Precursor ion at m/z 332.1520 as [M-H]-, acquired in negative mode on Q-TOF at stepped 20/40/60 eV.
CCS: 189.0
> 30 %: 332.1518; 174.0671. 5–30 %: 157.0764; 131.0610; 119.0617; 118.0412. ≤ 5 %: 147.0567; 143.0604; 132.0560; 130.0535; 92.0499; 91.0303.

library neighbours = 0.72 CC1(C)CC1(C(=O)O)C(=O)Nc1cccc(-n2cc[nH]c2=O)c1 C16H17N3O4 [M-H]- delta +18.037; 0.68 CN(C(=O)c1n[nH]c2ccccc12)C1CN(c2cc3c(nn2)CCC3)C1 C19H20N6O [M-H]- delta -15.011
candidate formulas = C19H19N5O (+0.9 ppm), C11H23N7O3S (+2.9 ppm), C11H20FN7O4 (+9.6 ppm); 35 CHNOPSFCl formulas within 10 ppm
formula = C19H19N5O
precursor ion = C19H18N5O-
rdbe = 13
smiles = C#CCNC(=O)c1ccc(NCCCc2nc3ccccc3[nH]2)nc1
